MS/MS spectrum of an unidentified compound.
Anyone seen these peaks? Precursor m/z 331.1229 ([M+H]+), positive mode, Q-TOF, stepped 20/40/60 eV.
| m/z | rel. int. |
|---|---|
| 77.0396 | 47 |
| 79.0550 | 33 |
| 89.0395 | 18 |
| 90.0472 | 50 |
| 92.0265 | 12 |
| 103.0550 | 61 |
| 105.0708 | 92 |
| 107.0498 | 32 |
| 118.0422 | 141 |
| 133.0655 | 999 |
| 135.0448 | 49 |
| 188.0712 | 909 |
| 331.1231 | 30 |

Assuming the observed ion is [M+H]+, M is 331.1229 - 1.0073 = 330.1156 Da.
10 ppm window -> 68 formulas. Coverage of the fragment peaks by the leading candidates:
C9H18N10S2 -0.3 ppm, 100%
C10H17F3N4O5 +1.6 ppm, 100%
C16H18N4O2S +1.7 ppm, 100%
No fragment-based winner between C16H18N4O2S and C9H18N10S2; C16H18N4O2S is assigned (+1.7 ppm, RDBE 10).
MS2 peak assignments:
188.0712 C11H10NO2+, loss of C5H9N3S
107.0498 C7H7O+, loss of C9H12N4OS
90.0472 C7H6+, loss of C9H13N4O2S
79.0550 C6H7+, loss of C10H12N4O2S
77.0396 C6H5+, loss of C10H14N4O2S; phenyl
Cleaved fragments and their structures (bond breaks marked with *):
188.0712 *Cc1ncc(-c2cccc(OC)c2)o1
107.0498 *c1cccc(OC)c1
79.0550 *c1cccc(*)c1
77.0396 *c1cccc(*)c1
Candidate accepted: CCn1c(C)nnc1SCc1ncc(-c2cccc(OC)c2)o1, C16H18N4O2S.
